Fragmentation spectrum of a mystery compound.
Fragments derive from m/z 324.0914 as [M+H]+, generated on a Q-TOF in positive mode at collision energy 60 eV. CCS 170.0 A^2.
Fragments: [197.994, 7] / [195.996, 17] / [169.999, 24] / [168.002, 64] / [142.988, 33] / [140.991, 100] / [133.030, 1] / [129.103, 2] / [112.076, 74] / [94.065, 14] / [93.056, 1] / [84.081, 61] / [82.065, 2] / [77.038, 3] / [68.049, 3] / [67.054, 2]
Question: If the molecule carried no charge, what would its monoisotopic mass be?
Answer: 323.0837
Question: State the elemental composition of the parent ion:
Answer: C15H16ClFN3O2+
Question: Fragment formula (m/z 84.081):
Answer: C5H10N+
Question: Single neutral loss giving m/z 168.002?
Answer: C7H12N2O2
Question: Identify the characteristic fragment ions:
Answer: 84.081 = tetrahydropyridinium (piperidine type), 77.038 = phenyl
Question: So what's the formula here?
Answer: C15H15ClFN3O2
Question: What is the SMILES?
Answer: Fc1ccc2[nH]c(C(=O)N3CCC(C(N)=O)CC3)c(Cl)c2c1
